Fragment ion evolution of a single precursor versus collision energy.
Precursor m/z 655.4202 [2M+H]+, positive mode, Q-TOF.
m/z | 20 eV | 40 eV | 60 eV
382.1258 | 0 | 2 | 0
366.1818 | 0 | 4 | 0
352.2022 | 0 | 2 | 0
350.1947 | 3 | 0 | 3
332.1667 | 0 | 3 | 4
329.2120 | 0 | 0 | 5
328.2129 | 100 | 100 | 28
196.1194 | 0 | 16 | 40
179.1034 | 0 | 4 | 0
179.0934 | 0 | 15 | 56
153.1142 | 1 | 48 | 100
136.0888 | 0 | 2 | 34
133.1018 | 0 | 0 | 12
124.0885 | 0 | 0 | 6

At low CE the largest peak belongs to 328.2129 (C18H26N5O+); by high CE, 153.1142 (C7H13N4+) is largest.
Which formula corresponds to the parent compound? C18H25N5O. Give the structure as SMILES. C1CCCc2nnc(CNC(=O)NC(C)c3cc(C)cc(C)c3)n21.
